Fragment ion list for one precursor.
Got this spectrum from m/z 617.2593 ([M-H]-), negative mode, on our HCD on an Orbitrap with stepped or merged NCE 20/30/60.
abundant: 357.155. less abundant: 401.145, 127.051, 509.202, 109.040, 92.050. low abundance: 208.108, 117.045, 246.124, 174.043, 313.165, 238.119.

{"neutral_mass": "618.2690", "precursor_ion": "C33H37N4O8-", "fragments": "509.202 C26H29N4O7-; 401.145 C19H21N4O6-; 127.051 C5H7N2O2-; 109.040 C5H5N2O-; 92.050 C6H6N-", "formula": "C33H38N4O8", "rdbe": "17", "groups": "carboxylic acid; amide; carbamate; benzene ring", "smiles": "O=C(CCC(NC(=O)OCc1ccccc1)C(=O)O)NCCCCC(NC(=O)OCc1ccccc1)C(=O)Nc1ccccc1"}
